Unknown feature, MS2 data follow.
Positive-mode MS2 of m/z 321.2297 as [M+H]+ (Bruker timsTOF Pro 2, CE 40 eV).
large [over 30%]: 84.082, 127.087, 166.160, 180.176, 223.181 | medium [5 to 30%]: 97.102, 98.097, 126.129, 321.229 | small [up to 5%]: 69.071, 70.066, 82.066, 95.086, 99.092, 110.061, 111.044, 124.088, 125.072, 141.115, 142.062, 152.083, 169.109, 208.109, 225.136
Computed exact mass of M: 320.2212
Deduce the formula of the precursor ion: C17H29N4O2+
Substructure-indicative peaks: 70.066 = pyrrolinium (proline/pyrrolidine immonium)
What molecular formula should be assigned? C17H28N4O2
Identify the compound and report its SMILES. CCc1nc(C(=O)NCC2CCCN2CC2CCCCC2)no1
